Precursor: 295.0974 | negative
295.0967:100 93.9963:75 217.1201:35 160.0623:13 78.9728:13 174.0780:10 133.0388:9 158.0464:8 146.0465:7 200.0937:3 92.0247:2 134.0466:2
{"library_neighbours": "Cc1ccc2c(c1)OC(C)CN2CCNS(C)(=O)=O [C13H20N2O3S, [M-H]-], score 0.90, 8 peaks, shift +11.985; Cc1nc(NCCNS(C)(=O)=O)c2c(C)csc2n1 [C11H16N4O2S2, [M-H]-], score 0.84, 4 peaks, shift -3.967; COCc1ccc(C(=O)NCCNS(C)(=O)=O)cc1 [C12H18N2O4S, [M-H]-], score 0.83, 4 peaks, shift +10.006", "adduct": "[M-H]-", "formula": "C11H16N6O2S", "fragments": "217.1201 C10H13N6-; 174.0780 C8H8N5-; 160.0623 C7H6N5-; 93.9963 CH4NO2S-; 78.9728 HNO2S-", "smiles": "CC1CN(c2ncnc3nc[nH]c23)CCN1S(C)(=O)=O", "instrument": "Orbitrap ID-X", "collision_energy": "merged NCE 20/45/60"}
